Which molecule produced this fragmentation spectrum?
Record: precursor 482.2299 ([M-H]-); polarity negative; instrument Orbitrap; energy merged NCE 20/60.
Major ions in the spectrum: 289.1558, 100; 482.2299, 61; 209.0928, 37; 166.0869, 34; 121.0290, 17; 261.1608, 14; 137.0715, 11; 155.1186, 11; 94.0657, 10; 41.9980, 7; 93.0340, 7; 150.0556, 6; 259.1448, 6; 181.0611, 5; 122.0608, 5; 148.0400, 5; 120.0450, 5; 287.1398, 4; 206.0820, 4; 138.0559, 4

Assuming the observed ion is [M-H]-, M is 482.2299 + 1.0073 = 483.2372 Da.
Only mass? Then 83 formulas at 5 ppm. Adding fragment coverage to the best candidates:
C26H33N3O6 +0.5 ppm, 100%
C19H33N9O4S -0.9 ppm, 100%
C23H34FN3O7 -1.9 ppm, 100%
C21H34ClN7O4 +2.3 ppm, 100%
Candidate C26H33N3O6 preferred (+0.5 ppm, RDBE 12); candidates such as C19H33N9O4S achieve the same coverage only with more heteroatom kinds.
Here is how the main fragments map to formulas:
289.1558 C16H21N2O3-, loss of C10H11NO3
261.1608 C15H21N2O2-, loss of C11H11NO4
209.0928 C10H13N2O3-, loss of C16H19NO3
166.0869 C9H12NO2-, loss of C17H20N2O4
155.1186 C8H15N2O-, loss of C18H17NO5
137.0715 C7H9N2O-, loss of C19H23NO5
121.0290 C7H5O2-, loss of C19H27N3O4
94.0657 C6H8N-, loss of C20H24N2O6
41.9980 CNO-, loss of C25H32N2O5; cyanate
These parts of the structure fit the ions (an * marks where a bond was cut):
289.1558 *N1CCC(C(C)C(=O)NCc2ccc3c(c2)OCO3)CC1
209.0928 *N(*)C(=O)c1[nH]c(C)c(C(=O)OCC)c1C
166.0869 *c1[nH]c(C)c(C(=O)OCC)c1C
155.1186 *NC(=O)C(C)C1CCN(*)CC1
Result: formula C26H33N3O6, SMILES CCOC(=O)c1c(C)[nH]c(C(=O)N2CCC(C(C)C(=O)NCc3ccc4c(c3)OCO4)CC2)c1C
